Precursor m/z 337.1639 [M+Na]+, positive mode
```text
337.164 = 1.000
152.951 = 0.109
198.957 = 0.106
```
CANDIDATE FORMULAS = C9H24ClFN8O (+0.4 ppm), C17H22N4O2 (+1.3 ppm), C11H28Cl2N6 (-1.8 ppm); 14 CHNOPSFCl formulas within 5 ppm
FORMULA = C17H22N4O2
INSTRUMENT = Orbitrap ID-X
COLLISION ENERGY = merged NCE 20/30/60
